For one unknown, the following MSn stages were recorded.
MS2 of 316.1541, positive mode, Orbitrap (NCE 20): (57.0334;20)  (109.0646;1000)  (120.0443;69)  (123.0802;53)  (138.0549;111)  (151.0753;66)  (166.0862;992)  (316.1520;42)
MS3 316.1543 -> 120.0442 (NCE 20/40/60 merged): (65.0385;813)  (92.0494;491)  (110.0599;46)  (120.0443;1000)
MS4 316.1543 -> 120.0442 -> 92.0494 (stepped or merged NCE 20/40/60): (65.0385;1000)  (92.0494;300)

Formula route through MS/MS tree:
C18H22NO4+ -(C11H16O3)-> C7H6NO+ -(CO)-> C6H6N+
1. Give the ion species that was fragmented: [M+H]+
2. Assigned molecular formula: C18H21NO4
3. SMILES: C(=O)(OCC)c1ccc(NC(=O)CCc2ccc(CC)o2)cc1
